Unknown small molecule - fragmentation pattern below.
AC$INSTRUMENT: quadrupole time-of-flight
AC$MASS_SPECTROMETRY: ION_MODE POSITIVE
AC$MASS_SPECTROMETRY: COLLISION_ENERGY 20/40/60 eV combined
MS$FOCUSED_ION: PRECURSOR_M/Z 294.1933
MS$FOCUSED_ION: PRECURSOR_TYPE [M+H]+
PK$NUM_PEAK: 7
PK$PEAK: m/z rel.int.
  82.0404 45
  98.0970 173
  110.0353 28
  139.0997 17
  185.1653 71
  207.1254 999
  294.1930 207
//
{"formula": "C14H23N5O2", "smiles": "O=C(Cc1nc[nH]n1)N1CCCCC1CN1CCOCC1"}
